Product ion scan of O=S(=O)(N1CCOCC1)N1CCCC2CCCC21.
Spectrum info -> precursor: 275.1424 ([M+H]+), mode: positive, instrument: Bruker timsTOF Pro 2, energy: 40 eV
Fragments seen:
- TALL (above 30% of base peak): 96.0815; 124.1134
- MEDIUM (5-30%): 79.0545; 81.0697; 84.0448; 86.0603; 95.0736; 95.0857; 109.1017; 122.0977
- SHORT (below 5%): 77.0385; 82.0657; 88.0753; 94.0660; 107.0861; 123.0263
CCS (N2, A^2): 157.5
